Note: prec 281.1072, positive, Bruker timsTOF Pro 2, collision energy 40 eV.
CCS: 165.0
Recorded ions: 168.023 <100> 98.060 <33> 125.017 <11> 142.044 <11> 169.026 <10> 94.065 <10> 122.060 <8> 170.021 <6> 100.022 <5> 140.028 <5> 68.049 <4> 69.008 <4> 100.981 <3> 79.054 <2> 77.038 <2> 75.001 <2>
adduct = [M+H]+
formula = C12H16N4O2S
smiles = O=C(Nc1nnc(C2CC2)s1)N1CCC2CC2(O)C1
